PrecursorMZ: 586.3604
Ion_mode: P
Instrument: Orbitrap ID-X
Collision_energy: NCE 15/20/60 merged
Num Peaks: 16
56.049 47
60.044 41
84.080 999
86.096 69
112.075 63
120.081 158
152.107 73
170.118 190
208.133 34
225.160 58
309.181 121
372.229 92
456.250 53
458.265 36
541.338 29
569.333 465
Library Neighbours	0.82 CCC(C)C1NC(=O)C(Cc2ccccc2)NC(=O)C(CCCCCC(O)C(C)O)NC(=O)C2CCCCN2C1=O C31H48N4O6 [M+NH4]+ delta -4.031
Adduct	[M+NH4]+
Neutral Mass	568.3261
Formula	C31H44N4O6
Fragments	569.333 C31H45N4O6+, 120.081 C8H10N+, 84.080 C5H10N+
Neutral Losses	H3N (ammonia from the adduct) to 569.333
Diagnostic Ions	120.081 = phenylalanine immonium; 86.096 = leucine/isoleucine immonium; 84.080 = tetrahydropyridinium (piperidine type)
Class	Organic acids and derivatives > Carboxylic acids and derivatives > Amino acids, peptides, and analogues
Smiles	CC(C)CC1NC(=O)C(Cc2ccccc2)NC(=O)C(CCCCCC(=O)C2CO2)NC(=O)C2CCCCN2C1=O
